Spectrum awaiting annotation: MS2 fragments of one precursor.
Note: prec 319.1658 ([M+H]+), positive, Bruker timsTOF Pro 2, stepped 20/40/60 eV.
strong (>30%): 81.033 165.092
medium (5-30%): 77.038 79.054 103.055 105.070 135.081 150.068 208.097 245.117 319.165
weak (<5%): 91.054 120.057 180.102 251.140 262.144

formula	C17H22N2O4
smiles	COc1ccc(CCNC(=O)N(C)Cc2ccco2)c(OC)c1
name	1-[2-(2,4-dimethoxyphenyl)ethyl]-3-[(furan-2-yl)methyl]-3-methylurea
